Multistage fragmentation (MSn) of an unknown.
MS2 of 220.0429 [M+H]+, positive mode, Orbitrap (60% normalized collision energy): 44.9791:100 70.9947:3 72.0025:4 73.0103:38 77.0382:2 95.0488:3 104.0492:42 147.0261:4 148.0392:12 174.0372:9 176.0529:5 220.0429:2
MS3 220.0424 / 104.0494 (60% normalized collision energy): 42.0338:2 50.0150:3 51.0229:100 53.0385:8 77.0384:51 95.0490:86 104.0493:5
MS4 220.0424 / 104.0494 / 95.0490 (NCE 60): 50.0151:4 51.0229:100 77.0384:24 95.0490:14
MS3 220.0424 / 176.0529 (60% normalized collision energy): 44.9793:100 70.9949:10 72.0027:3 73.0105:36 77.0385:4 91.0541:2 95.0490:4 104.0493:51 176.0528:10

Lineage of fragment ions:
C11H10NO2S+, minus CO2 gives C10H10NS+
{"formula": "C11H9NO2S", "smiles": "Cc1csc(-c2ccc(C(=O)O)cc2)n1"}
